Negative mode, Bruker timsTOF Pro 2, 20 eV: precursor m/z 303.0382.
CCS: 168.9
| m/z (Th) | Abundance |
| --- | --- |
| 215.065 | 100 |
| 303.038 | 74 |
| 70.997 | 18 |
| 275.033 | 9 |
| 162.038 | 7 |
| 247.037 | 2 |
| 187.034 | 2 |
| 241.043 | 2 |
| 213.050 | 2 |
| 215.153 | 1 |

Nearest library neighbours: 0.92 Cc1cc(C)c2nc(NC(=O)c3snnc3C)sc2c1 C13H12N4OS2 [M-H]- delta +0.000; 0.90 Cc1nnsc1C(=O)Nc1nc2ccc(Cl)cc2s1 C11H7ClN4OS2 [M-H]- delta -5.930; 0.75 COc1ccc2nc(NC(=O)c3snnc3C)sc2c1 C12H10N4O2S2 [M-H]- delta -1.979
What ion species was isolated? [M-H]-
Candidate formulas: C13H12N4OS2 (+0.7 ppm), C14H13N2O2PS (+6.4 ppm), C13H12F3O3P (-7.0 ppm); 74 CHNOPSFCl formulas within 10 ppm
Predicted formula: C13H12N4OS2
Write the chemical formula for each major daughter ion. 162.038 C9H8NS-
What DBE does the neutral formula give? 10
Q: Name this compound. N-(3-cyano-4,5,6,7-tetrahydro-1-benzothiophen-2-yl)-4-methyl-1,2,3-thiadiazole-5-carboxamide
SMILES: Cc1nnsc1C(=O)Nc1sc2c(c1C#N)CCCC2
